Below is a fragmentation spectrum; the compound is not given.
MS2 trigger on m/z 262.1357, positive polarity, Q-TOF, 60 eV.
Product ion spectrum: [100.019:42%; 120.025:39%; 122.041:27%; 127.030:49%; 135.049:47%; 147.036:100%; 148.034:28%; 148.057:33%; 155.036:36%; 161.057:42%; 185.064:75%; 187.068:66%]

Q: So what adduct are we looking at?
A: [M+H]+
Q: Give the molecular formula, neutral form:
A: C14H16FN3O
Q: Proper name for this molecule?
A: 1-(2-cyano-3-fluorophenyl)-N-methylpiperidine-3-carboxamide
Q: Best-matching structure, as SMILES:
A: c1ccc(F)c(C#N)c1N1CCCC(C(=O)NC)C1
